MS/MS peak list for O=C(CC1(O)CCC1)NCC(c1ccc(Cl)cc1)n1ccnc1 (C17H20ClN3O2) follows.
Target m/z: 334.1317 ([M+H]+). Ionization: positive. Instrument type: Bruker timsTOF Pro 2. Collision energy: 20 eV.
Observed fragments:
Ion m/z: 69.045,125.016,154.042,206.073,248.084,266.095,334.131
int: 27,60,279,62,1000,960,55
ion: C3H5N2+,C7H6Cl+,C8H9ClN+,C12H13ClN+,C14H15ClNO+,C14H17ClNO2+,C17H21ClN3O2+
